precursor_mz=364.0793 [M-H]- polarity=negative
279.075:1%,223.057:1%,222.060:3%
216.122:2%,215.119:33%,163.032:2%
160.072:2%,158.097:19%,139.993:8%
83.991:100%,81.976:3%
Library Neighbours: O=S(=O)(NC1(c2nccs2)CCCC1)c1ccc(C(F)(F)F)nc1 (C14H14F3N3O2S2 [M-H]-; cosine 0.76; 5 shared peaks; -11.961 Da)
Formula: C16H19N3O3S2
Rdbe: 9
Smiles: CNC(=O)c1ccc(S(=O)(=O)NC2(c3nccs3)CCCC2)cc1
Instrument: Bruker timsTOF Pro 2
Collision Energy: 40 eV
Ccs: 186.5
